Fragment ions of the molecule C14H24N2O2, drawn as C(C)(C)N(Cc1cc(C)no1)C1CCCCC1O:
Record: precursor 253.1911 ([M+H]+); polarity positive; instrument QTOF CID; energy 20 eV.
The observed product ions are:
strong (>30%): 193.134 [C11H17N2O+] 235.181 [C14H23N2O+] 253.192 [C14H25N2O2+]
medium (5-30%): 96.045 [C5H6NO+] 113.072 [C5H9N2O+] 128.108 [C7H14NO+] 155.119 [C8H15N2O+] 211.145 [C11H19N2O2+]
CCS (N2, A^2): 158.7
